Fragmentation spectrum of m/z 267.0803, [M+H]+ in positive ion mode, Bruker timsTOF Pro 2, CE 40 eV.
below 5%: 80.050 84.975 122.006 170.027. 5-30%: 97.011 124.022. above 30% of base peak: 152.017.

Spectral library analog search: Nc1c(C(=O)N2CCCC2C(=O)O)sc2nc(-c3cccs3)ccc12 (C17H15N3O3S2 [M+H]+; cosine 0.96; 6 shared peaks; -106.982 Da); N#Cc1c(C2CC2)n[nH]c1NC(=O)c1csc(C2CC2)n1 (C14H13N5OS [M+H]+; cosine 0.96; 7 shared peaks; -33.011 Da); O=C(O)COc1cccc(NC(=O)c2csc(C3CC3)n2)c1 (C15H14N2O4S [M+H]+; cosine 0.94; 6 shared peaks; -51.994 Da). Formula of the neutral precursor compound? C12H14N2O3S. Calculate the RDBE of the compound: 7. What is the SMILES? C1CC(C(=O)O)N(C(=O)c2csc(C3CC3)n2)C1.
